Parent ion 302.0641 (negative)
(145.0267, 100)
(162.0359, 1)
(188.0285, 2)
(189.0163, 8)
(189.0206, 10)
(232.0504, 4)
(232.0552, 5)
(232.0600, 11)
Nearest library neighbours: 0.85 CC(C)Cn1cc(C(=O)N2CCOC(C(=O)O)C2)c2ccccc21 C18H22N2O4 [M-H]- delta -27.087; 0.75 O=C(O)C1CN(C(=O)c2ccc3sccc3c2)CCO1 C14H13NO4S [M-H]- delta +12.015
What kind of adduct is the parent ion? [M-H]-
Neutral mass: 303.0718
Elemental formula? C13H12F3NO4
Assigned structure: c1ccc(C(F)(F)F)cc1C(=O)N1CCOC(C(=O)O)C1
Which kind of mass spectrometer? Bruker timsTOF Pro 2
Which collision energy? 40 eV
CCS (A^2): 164.3
